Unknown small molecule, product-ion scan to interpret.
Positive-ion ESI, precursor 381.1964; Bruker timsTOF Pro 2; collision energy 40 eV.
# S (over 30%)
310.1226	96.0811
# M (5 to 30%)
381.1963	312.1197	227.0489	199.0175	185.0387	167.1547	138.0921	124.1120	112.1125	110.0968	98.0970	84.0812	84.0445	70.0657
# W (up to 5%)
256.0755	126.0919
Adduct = [M+H]+
Neutral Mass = 380.1882
Precursor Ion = C18H29N4O3S+
Fragments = 310.1226 C14H20N3O3S+, 138.0921 C8H12NO+, 112.1125 C7H14N+, 110.0968 C7H12N+, 98.0970 C6H12N+, 96.0811 C6H10N+, 84.0445 C4H6NO+, 70.0657 C4H8N+
Neutral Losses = C4H9N (pyrrolidine) to 310.1226
Diagnostic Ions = 84.0812 = tetrahydropyridinium (piperidine type), 70.0657 = pyrrolinium (proline/pyrrolidine immonium)
Formula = C18H28N4O3S
Rdbe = 7
Groups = amide, tertiary amine, sulfonamide, benzene ring, piperidine, pyrrolidine
Smiles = NS(=O)(=O)c1cccc(NC(=O)CCN2CCC(N3CCCC3)CC2)c1
